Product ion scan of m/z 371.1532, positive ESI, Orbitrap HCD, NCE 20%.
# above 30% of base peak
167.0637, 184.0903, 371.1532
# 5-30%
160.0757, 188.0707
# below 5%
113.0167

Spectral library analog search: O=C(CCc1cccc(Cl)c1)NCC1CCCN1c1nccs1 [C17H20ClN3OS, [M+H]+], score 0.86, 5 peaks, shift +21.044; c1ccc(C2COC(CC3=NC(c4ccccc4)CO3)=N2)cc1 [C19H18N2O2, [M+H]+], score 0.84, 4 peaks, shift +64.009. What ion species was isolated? [M+H]+. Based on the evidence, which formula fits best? C19H22N4O2S. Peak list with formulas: 188.0707 C11H10NO2+; 184.0903 C8H14N3S+; 167.0637 C8H11N2S+; 160.0757 C10H10NO+; 113.0167 C4H5N2S+. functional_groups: amide; methoxy; benzene ring; indole; piperidine; thiazole. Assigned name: 2-(5-methoxy-1H-indol-3-yl)-N-[1-(1,3-thiazol-2-yl)piperidin-4-yl]acetamide. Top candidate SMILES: COc1ccc2[nH]cc(CC(=O)NC3CCN(c4nccs4)CC3)c2c1.
